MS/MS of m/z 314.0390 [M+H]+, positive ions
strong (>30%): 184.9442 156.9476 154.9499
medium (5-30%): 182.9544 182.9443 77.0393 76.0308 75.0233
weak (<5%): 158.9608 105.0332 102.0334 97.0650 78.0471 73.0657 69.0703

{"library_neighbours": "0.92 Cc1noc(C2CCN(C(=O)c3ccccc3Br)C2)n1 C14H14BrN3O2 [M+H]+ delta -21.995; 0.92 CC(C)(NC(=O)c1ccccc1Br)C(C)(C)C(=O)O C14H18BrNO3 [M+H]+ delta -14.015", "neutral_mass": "313.0314", "formula": "C13H16BrNO3", "fragments": "182.9443 C7H4BrO+, 154.9499 C6H4Br+, 76.0308 C6H4+", "diagnostic_ions": "77.0393 = phenyl", "smiles": "CCC(C)(CC(=O)O)NC(=O)c1ccccc1Br", "name": "3-[(2-bromophenyl)formamido]-3-methylpentanoic acid", "instrument": "Bruker timsTOF Pro 2", "collision_energy": "60 eV", "ccs": "156.7"}
